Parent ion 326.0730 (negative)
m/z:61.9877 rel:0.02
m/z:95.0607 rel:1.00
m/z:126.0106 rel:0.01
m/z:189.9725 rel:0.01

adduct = [M-H]-
formula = C14H18ClN3O2S
precursor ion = C14H17ClN3O2S-
groups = sulfonamide; benzene ring; pyrazole; aryl chloride
smiles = Cc1cc(C)n(CC(C)NS(=O)(=O)c2ccc(Cl)cc2)n1
instrument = Orbitrap ID-X
collision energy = NCE 60
